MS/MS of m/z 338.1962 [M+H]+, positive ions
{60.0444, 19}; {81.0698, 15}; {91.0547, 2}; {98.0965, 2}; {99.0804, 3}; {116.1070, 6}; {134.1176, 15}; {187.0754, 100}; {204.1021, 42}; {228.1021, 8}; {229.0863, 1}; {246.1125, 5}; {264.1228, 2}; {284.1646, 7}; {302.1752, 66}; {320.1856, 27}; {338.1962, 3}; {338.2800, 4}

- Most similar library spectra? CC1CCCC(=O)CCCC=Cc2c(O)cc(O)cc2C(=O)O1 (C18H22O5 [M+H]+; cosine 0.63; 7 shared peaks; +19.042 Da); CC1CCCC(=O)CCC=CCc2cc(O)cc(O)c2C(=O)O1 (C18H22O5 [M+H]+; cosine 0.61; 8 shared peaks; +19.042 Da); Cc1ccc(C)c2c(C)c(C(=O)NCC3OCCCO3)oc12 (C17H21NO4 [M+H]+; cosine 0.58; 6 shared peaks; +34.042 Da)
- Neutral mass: 337.1889
- What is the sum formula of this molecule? C18H27NO5
- MS2 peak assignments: 320.1856 C18H26NO4+, 302.1752 C18H24NO3+, 228.1021 C14H14NO2+, 204.1021 C12H14NO2+, 187.0754 C12H11O2+, 134.1176 C6H16NO2+, 81.0698 C6H9+, 60.0444 C2H6NO+
- List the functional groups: amide; ketone; alcohol; benzene ring
- Assigned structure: CC(C)(O)CC(CO)NC(=O)CC(O)CC(=O)Cc1ccccc1
- Instrument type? Orbitrap ID-X
- Collision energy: NCE 20
